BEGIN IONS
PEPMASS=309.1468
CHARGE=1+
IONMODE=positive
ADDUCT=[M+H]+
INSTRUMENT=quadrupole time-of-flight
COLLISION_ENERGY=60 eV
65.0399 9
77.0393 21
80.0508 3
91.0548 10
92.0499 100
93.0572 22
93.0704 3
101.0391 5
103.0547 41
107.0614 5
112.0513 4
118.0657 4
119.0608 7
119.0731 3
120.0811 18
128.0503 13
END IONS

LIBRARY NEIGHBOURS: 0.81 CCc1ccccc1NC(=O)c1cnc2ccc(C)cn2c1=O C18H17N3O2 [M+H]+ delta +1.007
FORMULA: C16H16N6O
FRAGMENTS: 128.0503 C9H6N+, 120.0811 C8H10N+, 119.0608 C7H7N2+, 103.0547 C8H7+, 93.0572 C6H7N+, 92.0499 C6H6N+, 91.0548 C7H7+, 77.0393 C6H5+
DIAGNOSTIC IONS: 91.0548 = benzyl/tropylium, 77.0393 = phenyl
SMILES: O=C(NCc1ccccn1)C(Cc1ccccc1)n1cnnn1
